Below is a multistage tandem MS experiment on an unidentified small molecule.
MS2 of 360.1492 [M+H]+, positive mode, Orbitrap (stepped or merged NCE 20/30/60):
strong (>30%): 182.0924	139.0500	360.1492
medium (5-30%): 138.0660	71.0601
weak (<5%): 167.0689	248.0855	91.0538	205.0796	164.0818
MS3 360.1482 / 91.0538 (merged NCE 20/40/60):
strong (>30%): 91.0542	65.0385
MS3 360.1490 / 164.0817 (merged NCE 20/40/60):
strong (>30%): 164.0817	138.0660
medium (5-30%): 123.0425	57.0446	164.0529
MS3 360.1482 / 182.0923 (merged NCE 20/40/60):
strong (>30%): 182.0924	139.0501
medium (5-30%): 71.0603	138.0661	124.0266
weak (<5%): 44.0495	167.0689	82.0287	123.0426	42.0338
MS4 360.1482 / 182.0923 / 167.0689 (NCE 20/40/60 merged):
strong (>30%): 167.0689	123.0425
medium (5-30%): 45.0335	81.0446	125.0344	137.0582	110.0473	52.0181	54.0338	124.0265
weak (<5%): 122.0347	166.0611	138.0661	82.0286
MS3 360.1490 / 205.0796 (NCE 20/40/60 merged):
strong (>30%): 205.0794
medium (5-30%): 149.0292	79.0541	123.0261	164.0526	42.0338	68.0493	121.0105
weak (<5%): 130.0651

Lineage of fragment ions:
C17H22N5O2S+, minus C9H12N2OS gives C8H10N3O+
C17H22N5O2S+, minus C9H10N2S gives C8H12N3O2+, minus CH3 gives C7H9N3O2+
C17H22N5O2S+, minus C6H9N3O2 gives C11H13N2S+
1. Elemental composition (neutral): C17H21N5O2S
2. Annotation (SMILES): COc1nn(C)cc1C(=O)NCCn1nc(C)c(-c2cccs2)c1C
